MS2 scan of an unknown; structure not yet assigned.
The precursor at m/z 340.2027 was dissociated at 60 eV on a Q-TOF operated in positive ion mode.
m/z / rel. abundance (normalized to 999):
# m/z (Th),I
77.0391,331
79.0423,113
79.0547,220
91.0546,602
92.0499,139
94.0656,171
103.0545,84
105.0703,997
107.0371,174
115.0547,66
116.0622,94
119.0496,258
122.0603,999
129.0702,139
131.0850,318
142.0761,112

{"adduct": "[M+H]+", "formula": "C20H25N3O2", "smiles": "COc1cccc(CNC(=O)N2CCCCC2c2ccc(C)cc2)n1"}
